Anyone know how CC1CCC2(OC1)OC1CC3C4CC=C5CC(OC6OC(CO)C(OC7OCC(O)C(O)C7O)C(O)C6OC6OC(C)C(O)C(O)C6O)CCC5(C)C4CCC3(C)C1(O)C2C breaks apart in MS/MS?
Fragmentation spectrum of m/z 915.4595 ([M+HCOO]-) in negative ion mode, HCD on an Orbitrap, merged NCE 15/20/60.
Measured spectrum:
tall (over 30%): 59.013 71.013 85.029 89.024 101.024
medium (5 to 30%): 73.029 113.024
